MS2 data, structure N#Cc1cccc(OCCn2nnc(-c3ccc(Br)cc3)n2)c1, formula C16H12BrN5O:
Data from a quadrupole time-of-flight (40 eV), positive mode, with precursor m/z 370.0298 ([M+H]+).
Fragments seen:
# high, above 30% of base peak
91.0539	102.0342	116.0498	118.0526	118.0654	146.0607	181.9602
# mid, 5-30%
103.0545	104.0493	117.0570	119.0495	128.0501	132.0447	224.9761
CCS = 174.4
